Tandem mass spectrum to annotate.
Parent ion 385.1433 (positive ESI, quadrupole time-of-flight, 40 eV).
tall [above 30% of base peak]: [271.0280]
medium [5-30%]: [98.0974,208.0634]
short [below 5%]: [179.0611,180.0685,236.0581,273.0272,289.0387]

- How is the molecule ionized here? [M+H]+
- Exact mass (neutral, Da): 384.1353
- Determine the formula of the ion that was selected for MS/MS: C20H22ClN4O2+
- Write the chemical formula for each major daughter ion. 271.0280 C14H8ClN2O2+; 98.0974 C6H12N+
- Ion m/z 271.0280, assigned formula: C14H8ClN2O2+
- For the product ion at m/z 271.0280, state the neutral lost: C6H14N2
- Neutral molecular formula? C20H21ClN4O2
- rdbe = 12
- Identify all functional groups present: amide; primary amine; benzene ring; piperidine; furan; pyrazole; aryl chloride
- Candidate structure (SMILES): CC1CC(N)CCN1C(=O)c1cc(-c2ccco2)n(-c2ccc(Cl)cc2)n1
- Which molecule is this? 1-[1-(4-chlorophenyl)-5-(furan-2-yl)-1H-pyrazole-3-carbonyl]-2-methylpiperidin-4-amine
